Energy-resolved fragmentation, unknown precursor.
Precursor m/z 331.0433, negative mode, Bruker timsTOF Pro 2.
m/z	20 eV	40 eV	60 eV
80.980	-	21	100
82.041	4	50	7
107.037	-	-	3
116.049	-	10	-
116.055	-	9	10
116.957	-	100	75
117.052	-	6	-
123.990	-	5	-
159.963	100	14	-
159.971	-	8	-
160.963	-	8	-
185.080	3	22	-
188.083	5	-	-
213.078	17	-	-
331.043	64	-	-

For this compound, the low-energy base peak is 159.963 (C5H3ClNOS-) and the high-energy base peak is 80.980 (C4HS-).
ADDUCT: [M-H]-
FRAGMENTS: 213.078 C11H9N4O-, 159.963 C5H3ClNOS-, 116.957 C4H2ClS-, 82.041 C3H4N3-, 80.980 C4HS-
FORMULA: C15H13ClN4OS
SMILES: Cc1nc(C(NC(=O)c2ccc(Cl)s2)c2ccccc2)n[nH]1
